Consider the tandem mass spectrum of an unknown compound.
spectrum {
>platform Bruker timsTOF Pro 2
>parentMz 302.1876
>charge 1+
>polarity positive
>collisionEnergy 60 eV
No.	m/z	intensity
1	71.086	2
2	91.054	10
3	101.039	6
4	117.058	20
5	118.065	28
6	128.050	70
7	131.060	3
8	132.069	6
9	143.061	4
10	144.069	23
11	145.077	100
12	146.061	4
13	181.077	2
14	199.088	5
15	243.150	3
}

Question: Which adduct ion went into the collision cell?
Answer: [M+H]+
Question: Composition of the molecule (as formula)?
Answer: C17H23N3O2
Question: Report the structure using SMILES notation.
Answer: CCC(C)(C)C(=O)Nc1ccc2ccn(CC(=O)NC)c2c1
